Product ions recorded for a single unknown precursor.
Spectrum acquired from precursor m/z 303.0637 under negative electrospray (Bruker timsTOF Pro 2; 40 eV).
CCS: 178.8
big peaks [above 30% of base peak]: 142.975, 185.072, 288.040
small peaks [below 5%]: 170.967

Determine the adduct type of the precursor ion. [M-H]-. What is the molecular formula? C15H16N2OS2. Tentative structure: CSc1sc(NC(=O)c2ccc3c(c2)CCC3)nc1C.
